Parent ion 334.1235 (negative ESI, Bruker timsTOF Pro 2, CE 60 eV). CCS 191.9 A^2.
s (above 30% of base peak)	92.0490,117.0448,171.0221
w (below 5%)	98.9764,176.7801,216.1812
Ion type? [M-H]-. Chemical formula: C16H21N3O3S. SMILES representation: C#CCCCC(=O)N1CCN(c2ccccc2S(N)(=O)=O)CC1.
